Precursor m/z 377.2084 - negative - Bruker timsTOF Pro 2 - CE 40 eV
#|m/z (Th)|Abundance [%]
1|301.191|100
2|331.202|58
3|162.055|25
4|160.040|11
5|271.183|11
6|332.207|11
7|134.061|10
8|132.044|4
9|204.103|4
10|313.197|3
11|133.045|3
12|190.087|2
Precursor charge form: [M+HCOO]-. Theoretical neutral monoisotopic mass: 332.2100. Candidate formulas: C19H28N2O3 (+0.6 ppm), C16H29FN2O4 (-2.8 ppm), C17H25FN6 (-6.9 ppm), C17H27F3N2O (+8.0 ppm), C16H32N2O3S (-9.5 ppm); 17 CHNOPSFCl formulas within 10 ppm. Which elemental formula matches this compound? C19H28N2O3. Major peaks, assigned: 331.202 C19H27N2O3-; 301.191 C18H25N2O2-; 271.183 C17H23N2O-; 162.055 C9H8NO2-; 134.061 C8H8NO-. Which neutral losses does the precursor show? CH2O2 (formic acid from the adduct) to 331.202. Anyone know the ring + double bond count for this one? 7. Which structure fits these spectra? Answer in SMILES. O=C(NCc1cccc(CO)c1)C1CCOC1CC1CCNCC1.
